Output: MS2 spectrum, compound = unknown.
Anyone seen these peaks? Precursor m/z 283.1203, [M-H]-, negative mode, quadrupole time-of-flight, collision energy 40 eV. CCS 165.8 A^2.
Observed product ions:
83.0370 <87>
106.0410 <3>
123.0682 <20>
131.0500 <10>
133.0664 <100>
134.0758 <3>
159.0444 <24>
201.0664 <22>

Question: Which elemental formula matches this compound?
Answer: C15H16N4O2
Question: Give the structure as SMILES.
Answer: O=C(Nc1nncn1C1CC1)C1CCOc2ccccc21
